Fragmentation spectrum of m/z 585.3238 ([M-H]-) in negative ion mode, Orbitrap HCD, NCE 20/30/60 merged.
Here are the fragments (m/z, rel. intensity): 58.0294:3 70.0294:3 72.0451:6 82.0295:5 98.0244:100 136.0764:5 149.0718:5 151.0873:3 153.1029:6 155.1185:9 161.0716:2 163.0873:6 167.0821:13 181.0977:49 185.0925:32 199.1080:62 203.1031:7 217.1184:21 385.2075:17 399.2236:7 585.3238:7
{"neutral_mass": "586.3326", "candidate_formulas": "C25H49F2N4O7P (+0.7 ppm), C26H46N6O9 (-2.6 ppm), C37H46O6 (+2.8 ppm); 146 CHNOPSFCl formulas within 5 ppm", "formula": "C26H46N6O9", "precursor_ion": "C26H45N6O9-", "class": "Phenylpropanoids and polyketides / Macrolactams", "smiles": "C1CCNC(=O)CCC(=O)N(O)CCCCCNC(=O)CCC(=O)N(O)CCCCNC(=O)CCC(=O)N(O)CC1", "name": "desmethylenylnocardamine", "main_family": "Streptomycetaceae"}
